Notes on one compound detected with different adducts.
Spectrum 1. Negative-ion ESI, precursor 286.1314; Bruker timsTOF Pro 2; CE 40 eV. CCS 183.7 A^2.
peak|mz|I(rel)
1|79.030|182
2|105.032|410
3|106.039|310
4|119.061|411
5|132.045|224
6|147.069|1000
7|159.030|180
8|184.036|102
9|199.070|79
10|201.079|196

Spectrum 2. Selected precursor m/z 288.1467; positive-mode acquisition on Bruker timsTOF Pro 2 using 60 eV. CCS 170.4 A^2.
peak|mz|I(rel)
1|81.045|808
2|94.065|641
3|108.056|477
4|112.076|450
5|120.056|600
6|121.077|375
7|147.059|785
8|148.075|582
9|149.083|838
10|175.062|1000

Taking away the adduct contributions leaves 287.1387 from 286.1314 as [M-H]-; 287.1394 from 288.1467 as [M+H]+.
- Formula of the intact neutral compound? C14H17N5O2
- Major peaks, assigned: from the [M+H]+ precursor, 175.062 C8H7N4O+; 149.083 C7H9N4+; 120.056 C6H6N3+; 94.065 C6H8N+; 81.045 C4H5N2+
- Structure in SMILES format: Cc1n[nH]c2ncc(NC(=O)C3CCN(C)C(=O)C3)cc12
